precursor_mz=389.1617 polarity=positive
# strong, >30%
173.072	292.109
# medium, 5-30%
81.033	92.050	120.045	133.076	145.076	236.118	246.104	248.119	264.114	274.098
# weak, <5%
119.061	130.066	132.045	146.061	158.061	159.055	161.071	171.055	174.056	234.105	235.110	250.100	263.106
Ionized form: [M+H]+. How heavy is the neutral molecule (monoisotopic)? 388.1535. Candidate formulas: C22H20N4O3 (+2.3 ppm), C21H25ClN2O3 (-2.4 ppm), C21H24O7 (+5.7 ppm), C11H26ClFN8O2S (-7.2 ppm), C12H24N10OS2 (-8.2 ppm); 115 CHNOPSFCl formulas within 10 ppm. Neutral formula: C22H20N4O3. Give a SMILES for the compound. Cc1cccn2c(=O)cc(CNc3ccccc3C(=O)NCc3ccco3)nc12. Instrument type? Bruker timsTOF Pro 2. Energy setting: 40 eV. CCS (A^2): 188.8.
